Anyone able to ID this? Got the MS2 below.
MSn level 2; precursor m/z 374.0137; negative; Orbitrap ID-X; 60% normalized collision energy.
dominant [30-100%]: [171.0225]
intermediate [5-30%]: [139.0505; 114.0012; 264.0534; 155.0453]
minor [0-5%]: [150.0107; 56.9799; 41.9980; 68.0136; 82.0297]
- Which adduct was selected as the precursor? [M+Cl]-
- Formula: C14H14ClN3O3S
- Putative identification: N-(4-chlorophenyl)-2-[(1,3-dimethyl-2,6-dioxo-1,2,3,6-tetrahydro-4-pyrimidinyl)sulfanyl]acetamide
- 2D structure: Cn1c(SCC(=O)Nc2ccc(Cl)cc2)cc(=O)n(C)c1=O
